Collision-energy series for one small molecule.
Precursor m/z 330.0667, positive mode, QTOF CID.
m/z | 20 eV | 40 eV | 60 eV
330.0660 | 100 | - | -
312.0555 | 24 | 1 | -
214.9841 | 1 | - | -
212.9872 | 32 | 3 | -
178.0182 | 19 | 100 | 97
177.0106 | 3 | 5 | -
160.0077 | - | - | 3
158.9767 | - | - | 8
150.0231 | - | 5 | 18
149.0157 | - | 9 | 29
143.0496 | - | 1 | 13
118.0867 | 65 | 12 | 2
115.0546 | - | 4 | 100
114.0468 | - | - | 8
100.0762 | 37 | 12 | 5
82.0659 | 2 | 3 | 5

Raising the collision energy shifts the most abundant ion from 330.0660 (C15H18Cl2NO3+) to 115.0546 (C9H7+).
Adduct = [M+H]+
Fragments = 312.0555 C15H16Cl2NO2+, 212.9872 C10H7Cl2O+, 150.0231 C9H7Cl+, 149.0157 C9H6Cl+, 143.0496 C10H7O+, 118.0867 C5H12NO2+, 115.0546 C9H7+, 100.0762 C5H10NO+
Formula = C15H17Cl2NO3
Smiles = O=C(C1CC1c1ccc(Cl)cc1Cl)N1CC(O)CC1CO
